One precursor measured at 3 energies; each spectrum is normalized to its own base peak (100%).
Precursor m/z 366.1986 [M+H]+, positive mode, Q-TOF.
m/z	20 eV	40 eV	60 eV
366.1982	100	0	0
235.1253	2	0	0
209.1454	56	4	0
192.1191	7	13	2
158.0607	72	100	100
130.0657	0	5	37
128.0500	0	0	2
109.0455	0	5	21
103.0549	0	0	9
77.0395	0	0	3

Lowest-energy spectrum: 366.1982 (C22H25FN3O+) on top. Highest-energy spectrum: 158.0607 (C10H8NO+) on top.
{"formula": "C22H24FN3O", "smiles": "Cc1[nH]c2ccccc2c1C(=O)NC1CCN(Cc2ccccc2F)CC1"}
